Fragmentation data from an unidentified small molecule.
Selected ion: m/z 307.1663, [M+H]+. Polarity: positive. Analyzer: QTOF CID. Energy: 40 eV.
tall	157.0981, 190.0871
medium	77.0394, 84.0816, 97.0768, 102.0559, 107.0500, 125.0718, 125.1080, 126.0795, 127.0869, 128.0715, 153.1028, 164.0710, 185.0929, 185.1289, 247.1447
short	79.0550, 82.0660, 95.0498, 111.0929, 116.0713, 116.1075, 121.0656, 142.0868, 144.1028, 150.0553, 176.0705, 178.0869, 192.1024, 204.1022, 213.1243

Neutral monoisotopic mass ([M+H]+): 307.1663 - 1.0073 = 306.1590 Da
With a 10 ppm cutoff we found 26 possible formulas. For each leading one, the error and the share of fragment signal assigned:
C9H22N8O2S +1.2 ppm, 98%
C16H22N2O4 +3.5 ppm, 100%
C10H23N6O3P +6.9 ppm, 98%
C9H19FN8O3 +8.5 ppm, 98%
Coverage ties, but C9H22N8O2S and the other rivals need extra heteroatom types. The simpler C16H22N2O4 is right (+3.5 ppm; RDBE 7).
Top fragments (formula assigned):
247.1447 C14H19N2O2+, loss of C2H4O2
190.0871 C11H12NO2+, loss of C5H11NO2
157.0981 C7H13N2O2+, loss of C9H10O2
128.0715 C6H10NO2+, loss of C10H13NO2
107.0500 C7H7O+, loss of C9H16N2O3
Annotated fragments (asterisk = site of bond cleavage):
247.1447 *C(C)N1CCCN(C(=O)Oc2ccccc2)CC1
Record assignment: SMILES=c1ccccc1OC(=O)N1CCCN(C(C)C(=O)OC)CC1; formula=C16H22N2O4
